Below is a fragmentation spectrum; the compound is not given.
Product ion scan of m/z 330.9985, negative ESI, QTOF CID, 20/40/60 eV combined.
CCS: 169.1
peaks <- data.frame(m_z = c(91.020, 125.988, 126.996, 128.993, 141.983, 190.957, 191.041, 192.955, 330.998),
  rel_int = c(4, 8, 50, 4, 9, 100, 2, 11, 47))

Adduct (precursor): [M-H]-
State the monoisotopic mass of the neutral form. 332.0056
m/z 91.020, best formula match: C6H3O-
Fragment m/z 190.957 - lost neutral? C6H8N2S
So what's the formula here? C12H13ClN2O3S2
Candidate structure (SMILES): c1(C)ncsc1CN(C)S(=O)(=O)c1cccc(Cl)c1O
